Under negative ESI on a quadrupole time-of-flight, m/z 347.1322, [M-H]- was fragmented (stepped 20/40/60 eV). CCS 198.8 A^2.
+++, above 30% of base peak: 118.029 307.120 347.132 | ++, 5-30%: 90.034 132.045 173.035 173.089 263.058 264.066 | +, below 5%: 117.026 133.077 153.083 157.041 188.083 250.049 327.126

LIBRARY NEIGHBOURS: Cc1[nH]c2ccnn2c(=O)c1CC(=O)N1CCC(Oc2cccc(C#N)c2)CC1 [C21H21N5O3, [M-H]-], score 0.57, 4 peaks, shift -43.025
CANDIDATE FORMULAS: C17H18F2N4O2 (-0.9 ppm), C9H22F2N6O4S (+1.0 ppm), C9H25FN6O3S2 (-5.4 ppm); 73 CHNOPSFCl formulas within 10 ppm
FORMULA: C17H18F2N4O2
RDBE: 10
SMILES: CC(C)Cn1ncc(C(=O)NCc2nc3ccccc3o2)c1C(F)F
NAME: N-[(1,3-benzoxazol-2-yl)methyl]-5-(difluoromethyl)-1-(2-methylpropyl)-1H-pyrazole-4-carboxamide
